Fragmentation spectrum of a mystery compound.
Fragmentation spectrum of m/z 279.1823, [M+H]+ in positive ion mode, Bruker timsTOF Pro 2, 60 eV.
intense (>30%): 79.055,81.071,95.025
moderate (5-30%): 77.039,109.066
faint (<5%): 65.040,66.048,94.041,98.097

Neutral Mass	278.1743
Precursor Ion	C14H23N4O2+
Fragments	95.025 C4H3N2O+; 81.071 C6H9+; 79.055 C6H7+
Formula	C14H22N4O2
Rdbe	6
Groups	amide; pyrazole
Smiles	CC(C)n1nccc1C(=O)NC1CCCCC1C(N)=O
